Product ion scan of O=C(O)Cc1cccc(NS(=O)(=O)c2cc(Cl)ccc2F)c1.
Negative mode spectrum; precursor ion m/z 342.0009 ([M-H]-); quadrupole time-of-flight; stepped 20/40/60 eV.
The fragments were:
m/z;RelativeIntensity;Ion
278.006;100;
298.012;41;C13H10ClFNO2S-
214.043;16;
128.992;12;C6H3ClF-
213.035;6;
342.002;6;C14H10ClFNO4S-
275.991;5;
178.066;5;
234.049;5;
276.997;4;
66.035;2;
CCS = 170.7
